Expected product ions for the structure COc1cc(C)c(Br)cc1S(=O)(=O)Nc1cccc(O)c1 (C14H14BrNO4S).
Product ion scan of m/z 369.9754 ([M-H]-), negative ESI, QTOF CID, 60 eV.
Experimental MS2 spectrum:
78.034 [2]; 78.919 [100]; 107.037 [16]
108.045 [25]
CCS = 172.3
